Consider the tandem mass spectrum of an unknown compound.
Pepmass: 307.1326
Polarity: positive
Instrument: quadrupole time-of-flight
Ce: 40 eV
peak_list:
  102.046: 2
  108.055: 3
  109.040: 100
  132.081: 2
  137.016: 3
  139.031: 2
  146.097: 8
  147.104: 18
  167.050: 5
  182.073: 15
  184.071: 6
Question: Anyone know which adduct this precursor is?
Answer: [M+H]+
Question: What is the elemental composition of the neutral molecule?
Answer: C15H19ClN4O
Question: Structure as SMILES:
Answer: CN(C)CC(NC(=O)c1cnn(C)c1)c1ccc(Cl)cc1
